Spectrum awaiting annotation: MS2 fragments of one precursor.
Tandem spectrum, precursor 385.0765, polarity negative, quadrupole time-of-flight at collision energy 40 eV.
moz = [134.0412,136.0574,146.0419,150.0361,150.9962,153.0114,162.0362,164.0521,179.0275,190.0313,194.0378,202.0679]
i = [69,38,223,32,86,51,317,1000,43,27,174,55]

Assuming [M-H]-, what neutral mass results? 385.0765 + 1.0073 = 386.0838 Da.
Accurate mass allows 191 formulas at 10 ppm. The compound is C20H16ClFN2O3 (+1.1 ppm, 13 rings plus double bonds).
Product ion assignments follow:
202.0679 C12H9FNO-, loss of C8H6ClNO2
194.0378 C10H9ClNO-, loss of C10H6FNO2
164.0521 C9H7FNO-, loss of C11H8ClNO2
162.0362 C9H5FNO-, loss of C11H10ClNO2
153.0114 C8H6ClO-, loss of C12H9FN2O2
146.0419 C9H5FN-, loss of C11H10ClNO3
134.0412 C8H5FN-, loss of C12H10ClNO3
Substructure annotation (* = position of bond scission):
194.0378 *NC(C)c1cc2cc(Cl)ccc2o1
164.0521 *C1CC(=O)Nc2cc(F)ccc21
162.0362 *C1CC(=O)Nc2cc(F)ccc21
153.0114 *c1cc2cc(Cl)ccc2o1
Formula C20H16ClFN2O3 - structure CC(NC(=O)C1CC(=O)Nc2cc(F)ccc21)c1cc2cc(Cl)ccc2o1.
